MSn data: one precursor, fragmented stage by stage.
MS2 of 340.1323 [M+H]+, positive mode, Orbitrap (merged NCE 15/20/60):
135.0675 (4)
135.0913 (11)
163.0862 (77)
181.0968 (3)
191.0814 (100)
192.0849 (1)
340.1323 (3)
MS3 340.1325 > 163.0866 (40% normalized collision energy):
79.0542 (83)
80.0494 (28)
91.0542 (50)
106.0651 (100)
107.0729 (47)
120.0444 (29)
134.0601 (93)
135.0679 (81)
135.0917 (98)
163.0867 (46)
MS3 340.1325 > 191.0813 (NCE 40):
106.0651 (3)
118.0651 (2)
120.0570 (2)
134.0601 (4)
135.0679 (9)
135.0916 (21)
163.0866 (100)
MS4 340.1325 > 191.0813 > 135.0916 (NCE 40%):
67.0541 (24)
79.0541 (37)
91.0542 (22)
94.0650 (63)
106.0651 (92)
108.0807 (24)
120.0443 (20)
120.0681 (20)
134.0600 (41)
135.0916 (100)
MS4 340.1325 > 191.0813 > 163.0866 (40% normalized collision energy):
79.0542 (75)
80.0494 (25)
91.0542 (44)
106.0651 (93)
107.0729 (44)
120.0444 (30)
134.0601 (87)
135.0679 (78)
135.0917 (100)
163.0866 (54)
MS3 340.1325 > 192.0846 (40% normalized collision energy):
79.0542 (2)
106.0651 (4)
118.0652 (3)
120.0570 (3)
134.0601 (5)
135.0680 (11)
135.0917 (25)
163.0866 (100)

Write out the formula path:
C15H22N3O4S+ -(C6H11NO3S)-> C9H11N2O+
C15H22N3O4S+ -(C5H11NO2S)-> C10H11N2O2+ -(C2O2)-> C8H11N2+
C15H22N3O4S+ -(C5H11NO2S)-> C10H11N2O2+ -(CO)-> C9H11N2O+
Anyone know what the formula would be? C15H21N3O4S. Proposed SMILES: CSCCC(NC(=O)Cn1nc2c(cc1=O)CCCC2)C(=O)O.
